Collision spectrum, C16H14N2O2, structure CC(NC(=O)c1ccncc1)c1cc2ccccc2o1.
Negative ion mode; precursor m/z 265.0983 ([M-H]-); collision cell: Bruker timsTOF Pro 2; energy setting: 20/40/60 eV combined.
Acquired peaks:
Strong (over 30%): 265.0988 [C16H13N2O2-]	117.0349 [C8H5O-]	119.0507 [C8H7O-]. Medium (5 to 30%): 78.0350 [C5H4N-]	121.0409 [C6H5N2O-]	250.0748 [C15H10N2O2-]	143.0497 [C10H7O-]	144.0455 [C9H6NO-]. Weak (up to 5%): 186.0567 [C11H8NO2-]	120.0455 [C7H6NO-]	145.0419.
